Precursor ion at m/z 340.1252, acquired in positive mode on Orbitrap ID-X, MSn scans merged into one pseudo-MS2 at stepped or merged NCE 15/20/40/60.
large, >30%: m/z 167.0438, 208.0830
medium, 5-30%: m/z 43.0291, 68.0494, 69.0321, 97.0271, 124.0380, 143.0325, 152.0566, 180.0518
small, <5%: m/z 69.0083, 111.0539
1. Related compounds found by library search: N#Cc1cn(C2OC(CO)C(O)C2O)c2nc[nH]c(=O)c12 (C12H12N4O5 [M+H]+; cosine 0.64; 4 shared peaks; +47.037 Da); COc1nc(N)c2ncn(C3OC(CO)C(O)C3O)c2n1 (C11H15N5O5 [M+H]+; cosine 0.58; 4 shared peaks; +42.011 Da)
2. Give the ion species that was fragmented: [M+H]+
3. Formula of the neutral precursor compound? C13H17N5O6
4. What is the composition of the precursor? C13H18N5O6+
5. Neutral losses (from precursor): C5H8O4 (an anhydropentose) to 208.0830
6. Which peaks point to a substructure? 152.0566 = protonated guanine
7. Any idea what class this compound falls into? Nucleosides, nucleotides, and analogues / Purine nucleosides
8. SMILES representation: C=CCn1c(=O)n(C2OC(CO)C(O)C2O)c2[nH]c(N)nc(=O)c21
